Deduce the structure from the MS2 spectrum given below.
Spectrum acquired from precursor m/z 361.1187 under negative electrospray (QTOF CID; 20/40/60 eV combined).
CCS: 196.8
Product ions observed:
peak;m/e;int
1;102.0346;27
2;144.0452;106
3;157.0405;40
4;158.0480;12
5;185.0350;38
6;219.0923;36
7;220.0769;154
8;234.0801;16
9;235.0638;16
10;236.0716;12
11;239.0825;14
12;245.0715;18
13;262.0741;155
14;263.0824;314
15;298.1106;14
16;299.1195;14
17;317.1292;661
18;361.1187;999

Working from [M-H]-: M = 361.1187 + 1.0073 = 362.1260 Da.
106 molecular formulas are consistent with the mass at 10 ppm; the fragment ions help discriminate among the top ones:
C13H22N4O6S -0.1 ppm, 95%
C11H16F2N8O4 -0.8 ppm, 91%
C15H19N6O3P +1.0 ppm, 100%
C21H18N2O4 -1.9 ppm, 100%
C14H15FN8O3 +2.4 ppm, 100%
Result: C21H18N2O4 (-1.9 ppm, RDBE 14). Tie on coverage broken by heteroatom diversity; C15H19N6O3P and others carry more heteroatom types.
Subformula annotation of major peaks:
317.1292 C20H17N2O2-, loss of carbon dioxide (CO2)
263.0824 C16H11N2O2-, loss of C5H6O2
262.0741 C16H10N2O2-, loss of C5H7O2
220.0769 C15H10NO-, loss of C6H7NO3
219.0923 C15H11N2-, loss of C6H6O4
185.0350 C10H5N2O2-, loss of C11H12O2
157.0405 C9H5N2O-, loss of C12H12O3
144.0452 C9H6NO-, loss of C12H11NO3
Assigned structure O=C(O)C1CCN(C(=O)c2ccccc2-c2ncc(-c3ccccc3)o2)C1; molecular formula C21H18N2O4.
